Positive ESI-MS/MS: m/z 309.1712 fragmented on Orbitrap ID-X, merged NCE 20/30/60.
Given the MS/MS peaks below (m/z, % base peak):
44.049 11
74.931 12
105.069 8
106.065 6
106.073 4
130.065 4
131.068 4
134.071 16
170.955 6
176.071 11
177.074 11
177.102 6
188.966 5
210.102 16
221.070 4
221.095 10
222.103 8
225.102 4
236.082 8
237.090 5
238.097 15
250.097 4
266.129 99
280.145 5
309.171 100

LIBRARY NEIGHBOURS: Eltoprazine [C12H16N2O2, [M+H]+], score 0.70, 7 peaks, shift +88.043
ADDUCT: [M+H]+
FORMULA: C18H20N4O
FRAGMENTS: 266.129 C16H16N3O+, 238.097 C14H12N3O+, 236.082 C14H10N3O+, 222.103 C14H12N3+, 221.095 C14H11N3+, 210.102 C13H12N3+, 105.069 C8H9+, 44.049 C2H6N+
SMILES: CCOc1ccccc1-c1c(C#N)c(N)nc2c1CN(C)CC2
